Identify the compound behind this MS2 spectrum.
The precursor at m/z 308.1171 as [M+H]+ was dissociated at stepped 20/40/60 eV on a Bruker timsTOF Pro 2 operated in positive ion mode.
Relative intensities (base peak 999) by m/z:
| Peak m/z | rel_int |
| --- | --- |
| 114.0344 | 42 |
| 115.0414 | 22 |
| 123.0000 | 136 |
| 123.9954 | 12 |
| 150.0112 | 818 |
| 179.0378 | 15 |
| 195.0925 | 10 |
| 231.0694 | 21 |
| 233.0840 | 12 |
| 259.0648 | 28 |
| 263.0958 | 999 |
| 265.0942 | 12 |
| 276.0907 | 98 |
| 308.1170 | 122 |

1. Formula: C15H18ClN3O2
2. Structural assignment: COCC1(C(N)=O)CCCN1Cc1ccc(C#N)cc1Cl
